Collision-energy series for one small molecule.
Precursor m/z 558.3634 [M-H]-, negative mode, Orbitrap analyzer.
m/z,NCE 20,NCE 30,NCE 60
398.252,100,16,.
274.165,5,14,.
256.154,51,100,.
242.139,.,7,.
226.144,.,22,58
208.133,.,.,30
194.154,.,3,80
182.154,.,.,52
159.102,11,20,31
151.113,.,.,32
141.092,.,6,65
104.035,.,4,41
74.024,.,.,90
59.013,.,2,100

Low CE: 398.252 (C21H36NO6-) most intense. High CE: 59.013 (C2H3O2-) most intense.
FRAGMENTS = 398.252 C21H36NO6-; 274.165 C13H24NO5-; 256.154 C13H22NO4-; 226.144 C12H20NO3-; 208.133 C12H18NO2-; 194.154 C12H20NO-; 182.154 C11H20NO-; 159.102 C8H15O3-
FORMULA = C29H53NO9
CLASS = Organic acids and derivatives > Carboxylic acids and derivatives > Amino acids, peptides, and analogues
SMILES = C(CC(CC(=O)OC(CCCCC(C)C)CC(=O)NC(CO)C(=O)O)OC(=O)CC(O)CCC(C)C)C(C)C
